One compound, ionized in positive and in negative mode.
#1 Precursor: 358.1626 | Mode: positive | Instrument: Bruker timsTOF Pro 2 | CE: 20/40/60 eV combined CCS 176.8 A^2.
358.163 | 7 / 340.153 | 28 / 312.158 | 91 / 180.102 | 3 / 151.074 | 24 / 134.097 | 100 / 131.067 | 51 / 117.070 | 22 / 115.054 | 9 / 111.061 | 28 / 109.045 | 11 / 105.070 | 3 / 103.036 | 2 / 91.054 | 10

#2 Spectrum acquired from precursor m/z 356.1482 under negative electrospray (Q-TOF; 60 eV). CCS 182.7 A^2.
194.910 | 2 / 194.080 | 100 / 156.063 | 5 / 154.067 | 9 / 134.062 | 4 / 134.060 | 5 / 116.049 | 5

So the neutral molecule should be 357.1553 from 358.1626 as [M+H]+; 357.1555 from 356.1482 as [M-H]-.
- Candidate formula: C18H22F3NO3
- Assign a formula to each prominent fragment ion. from the [M+H]+ precursor, 340.153 C18H21F3NO2+, 312.158 C17H21F3NO+, 134.097 C9H12N+, 131.067 C7H9F2+, 111.061 C7H8F+
- Annotation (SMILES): C1CC(C(=O)NCC(C)(C(=O)O)c2ccccc2)CC(C(F)(F)F)C1
